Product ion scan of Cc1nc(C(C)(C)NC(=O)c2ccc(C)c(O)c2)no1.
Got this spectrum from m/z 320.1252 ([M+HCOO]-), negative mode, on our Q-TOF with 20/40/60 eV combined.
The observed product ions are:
Major (30-100%) | 83.025 [C3H3N2O-] 190.089 [C11H12NO2-] 274.121 [C14H16N3O3-]
Moderate (5-30%) | 190.084
Minor (0-5%) | 106.044 [C7H6O-] 107.050 [C7H7O-] 149.059 175.052 232.111 [C12H14N3O2-]
CCS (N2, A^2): 177.6
